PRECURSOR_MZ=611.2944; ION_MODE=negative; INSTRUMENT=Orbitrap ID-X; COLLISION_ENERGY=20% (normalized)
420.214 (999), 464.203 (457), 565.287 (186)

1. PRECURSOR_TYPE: [M+HCOO]-
2. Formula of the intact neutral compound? C28H38N8O5
3. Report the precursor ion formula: C29H39N8O7-
4. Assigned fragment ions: 565.287 C28H37N8O5-; 464.203 C23H26N7O4-
5. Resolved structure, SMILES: CC1CN(C(=O)Nc2ccc(-c3nc(N4CCOCC4)c4cnn(CCCCCCC(=O)NO)c4n3)cc2)CCO1
6. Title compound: HDACs/mTOR Inhibitor 1
